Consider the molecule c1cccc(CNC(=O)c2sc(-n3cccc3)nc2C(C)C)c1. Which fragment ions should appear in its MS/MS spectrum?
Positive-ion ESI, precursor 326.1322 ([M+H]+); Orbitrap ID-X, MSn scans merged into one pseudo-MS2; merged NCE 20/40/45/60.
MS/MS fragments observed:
mzs = np.array([44.9793, 65.0385, 68.0493, 85.0105, 91.0541, 93.0446, 99.0261, 110.0058, 133.0759, 143.0854, 151.0323, 177.0481, 178.0559, 193.0794, 219.0589, 326.1324])
intensities = np.array([5, 23, 4, 5, 83, 5, 5, 3, 3, 6, 3, 17, 15, 24, 13, 100])
ann = ["", "", "C4H6N+", "", "C7H7+", "", "", "", "", "", "C7H7N2S+", "C9H9N2S+", "C9H10N2S+", "C10H13N2S+", "C11H11N2OS+", "C18H20N3OS+"]
